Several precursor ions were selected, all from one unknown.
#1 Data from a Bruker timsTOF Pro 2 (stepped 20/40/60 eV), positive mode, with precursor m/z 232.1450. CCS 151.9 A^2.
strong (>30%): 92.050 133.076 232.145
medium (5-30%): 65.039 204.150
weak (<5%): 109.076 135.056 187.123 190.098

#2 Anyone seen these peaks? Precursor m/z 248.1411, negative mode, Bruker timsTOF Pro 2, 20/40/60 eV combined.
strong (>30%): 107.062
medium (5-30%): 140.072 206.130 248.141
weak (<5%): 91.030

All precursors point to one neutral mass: 249.1483 from 232.1450 as [M+H-H2O]+, 249.1484 from 248.1411 as [M-H]-.
- What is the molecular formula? C13H19N3O2
- Label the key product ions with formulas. from the [M+H-H2O]+ precursor, 204.150 C12H18N3+, 190.098 C10H12N3O+, 133.076 C8H9N2+, 92.050 C6H6N+, 65.039 C5H5+
- Elucidated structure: CC(=O)NC(C(=O)Nc1cccc(C)n1)C(C)C
